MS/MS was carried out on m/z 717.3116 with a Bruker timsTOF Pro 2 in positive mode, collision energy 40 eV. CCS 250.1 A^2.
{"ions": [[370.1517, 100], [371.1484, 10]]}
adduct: [2M+Na]+
formula: C16H21F4N3O
fragments: 370.1517 C16H21F4N3NaO+
